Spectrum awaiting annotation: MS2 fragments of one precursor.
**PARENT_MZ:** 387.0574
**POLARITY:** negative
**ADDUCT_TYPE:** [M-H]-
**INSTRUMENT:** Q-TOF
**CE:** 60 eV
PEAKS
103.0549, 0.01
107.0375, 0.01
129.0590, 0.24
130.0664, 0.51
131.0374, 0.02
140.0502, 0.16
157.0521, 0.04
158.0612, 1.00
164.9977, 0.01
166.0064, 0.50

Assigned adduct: [M-H]-. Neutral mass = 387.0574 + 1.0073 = 388.0647 Da.
How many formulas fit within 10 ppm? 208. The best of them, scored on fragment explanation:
C18H17N2O4PS 0.0 ppm, 100%
C11H13ClN8O6 0.0 ppm, 100%
C17H10F6N2O2 +0.1 ppm, 100%
C19H17ClN2O3S -0.4 ppm, 100%
C10H10F6N8S -1.7 ppm, 100%
The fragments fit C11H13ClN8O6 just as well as C19H17ClN2O3S, but the true formula is C19H17ClN2O3S (-0.4 ppm, RDBE 12).
Can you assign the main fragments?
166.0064 C8H5ClNO-, loss of C11H11NO2S
158.0612 C10H8NO-, loss of C9H8ClNO2S
140.0502 C10H6N-, loss of C9H10ClNO3S
130.0664 C9H8N-, loss of C10H8ClNO3S
129.0590 C9H7N-, loss of C10H9ClNO3S
Candidate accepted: Cc1nc(-c2ccco2)ccc1C(=O)Nc1ccc(Cl)c(CS(C)=O)c1, C19H17ClN2O3S.
